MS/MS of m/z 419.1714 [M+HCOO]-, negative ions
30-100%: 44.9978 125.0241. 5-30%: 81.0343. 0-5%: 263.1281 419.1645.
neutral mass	374.1729
formula	C21H26O6
class	Naphthofurans
np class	Terpenoids / Sesquiterpenoids / Drimane sesquiterpenoids
smiles	C1CCC(C)(C)C2C(OC(=O)C=CC=CC=O)C=C3COC(=O)C3(O)C12C
name	Ustusolate e
reported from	Aspergillus ustus
instrument	Orbitrap ID-X
collision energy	20% (normalized)
